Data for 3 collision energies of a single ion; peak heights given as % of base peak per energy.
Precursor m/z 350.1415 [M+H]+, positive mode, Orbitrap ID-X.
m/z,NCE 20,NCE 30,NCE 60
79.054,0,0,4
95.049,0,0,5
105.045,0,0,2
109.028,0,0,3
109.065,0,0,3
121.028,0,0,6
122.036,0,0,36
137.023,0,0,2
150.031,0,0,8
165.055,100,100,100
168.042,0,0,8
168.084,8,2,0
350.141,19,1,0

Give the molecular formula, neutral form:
C18H23NO4S
Structure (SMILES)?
COc1cccc(C(=O)NCCC(CCO)c2cccs2)c1OC
